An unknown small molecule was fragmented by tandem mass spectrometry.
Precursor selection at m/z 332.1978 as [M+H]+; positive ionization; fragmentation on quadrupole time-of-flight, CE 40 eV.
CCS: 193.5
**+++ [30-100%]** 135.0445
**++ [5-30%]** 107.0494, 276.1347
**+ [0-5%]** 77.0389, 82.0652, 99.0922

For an [M+H]+ ion, the uncharged species has mass 332.1978 - 1.0073 = 331.1905 Da.
Formula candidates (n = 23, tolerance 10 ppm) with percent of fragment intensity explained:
C11H25N9OS +0.7 ppm, 100%
C18H25N3O3 +2.8 ppm, 100%
C13H26ClN7O +5.4 ppm, 100%
C12H26N7O2P +5.9 ppm, 100%
Candidate C18H25N3O3 preferred (+2.8 ppm, RDBE 8); candidates such as C11H25N9OS achieve the same coverage only with more heteroatom kinds.
What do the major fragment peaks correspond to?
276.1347 C14H18N3O3+, loss of butene (C4H8)
135.0445 C8H7O2+, loss of C10H19N3O
107.0494 C7H7O+, loss of C11H19N3O2
So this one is tert-butyl 4-{[(5-tert-butyl-1,3,4-oxadiazol-2-yl)amino]methyl}benzoate, C18H25N3O3, with SMILES CC(C)(C)OC(=O)c1ccc(CNc2nnc(C(C)(C)C)o2)cc1.
